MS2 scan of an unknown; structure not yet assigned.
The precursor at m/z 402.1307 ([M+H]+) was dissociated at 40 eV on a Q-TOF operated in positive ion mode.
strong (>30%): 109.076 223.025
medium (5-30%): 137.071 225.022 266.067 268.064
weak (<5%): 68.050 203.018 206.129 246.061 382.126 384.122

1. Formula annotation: C17H19ClF3N5O
2. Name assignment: 1-{4-[3-chloro-5-(trifluoromethyl)pyridin-2-yl]piperazin-1-yl}-2-(3,5-dimethyl-1H-pyrazol-4-yl)ethan-1-one
3. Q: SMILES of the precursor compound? c1nc(N2CCN(C(=O)Cc3c(C)n[nH]c3C)CC2)c(Cl)cc1C(F)(F)F
